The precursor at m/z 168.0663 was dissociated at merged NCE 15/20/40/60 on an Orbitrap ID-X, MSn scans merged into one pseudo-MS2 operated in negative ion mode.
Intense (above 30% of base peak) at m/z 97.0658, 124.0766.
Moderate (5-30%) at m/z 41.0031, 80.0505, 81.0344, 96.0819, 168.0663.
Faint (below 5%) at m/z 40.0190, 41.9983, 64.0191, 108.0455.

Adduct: [M-H]-
Formula: C8H11NO3
Name: 5-tert-butyl-1,3-oxazole-4-carboxylic acid
Smiles: CC(C)(C)c1ocnc1C(=O)O
